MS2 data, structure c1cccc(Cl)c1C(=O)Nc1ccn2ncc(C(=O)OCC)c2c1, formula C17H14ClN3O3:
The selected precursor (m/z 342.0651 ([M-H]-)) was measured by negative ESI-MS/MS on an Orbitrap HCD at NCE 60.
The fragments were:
ProductMz: 41.9980 113.0139 156.0195 157.0273 158.0351 184.0143 202.0249 230.0561
Rel. Int.: 27 100 35 54 78 72 23 62
label: [CNO-] [C7HN2-] [C8H2N3O-] [C8H3N3O-] [C8H4N3O-] [C9H2N3O2-] [C9H4N3O3-] [C11H8N3O3-]
